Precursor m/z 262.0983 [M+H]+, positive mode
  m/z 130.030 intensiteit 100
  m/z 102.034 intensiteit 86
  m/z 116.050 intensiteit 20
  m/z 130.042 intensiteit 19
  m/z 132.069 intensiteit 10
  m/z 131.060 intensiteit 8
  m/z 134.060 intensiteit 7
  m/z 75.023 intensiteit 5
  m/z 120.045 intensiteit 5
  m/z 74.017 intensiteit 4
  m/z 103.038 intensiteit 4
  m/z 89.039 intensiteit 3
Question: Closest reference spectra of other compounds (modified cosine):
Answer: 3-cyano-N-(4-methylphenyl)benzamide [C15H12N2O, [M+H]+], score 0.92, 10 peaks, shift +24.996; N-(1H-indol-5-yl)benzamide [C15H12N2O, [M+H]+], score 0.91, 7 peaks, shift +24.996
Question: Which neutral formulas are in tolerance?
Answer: C10H16ClF4N (+1.1 ppm), C16H11N3O (+3.1 ppm), C11H11F4N3 (+8.1 ppm); 20 CHNOPSFCl formulas within 10 ppm
Question: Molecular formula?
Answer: C16H11N3O
Question: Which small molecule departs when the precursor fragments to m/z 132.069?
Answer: C8H4NO
Question: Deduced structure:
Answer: c12cc[nH]c1ccc(NC(=O)c1ccc(C#N)cc1)c2
Question: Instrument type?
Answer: Bruker timsTOF Pro 2
Question: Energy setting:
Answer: 40 eV
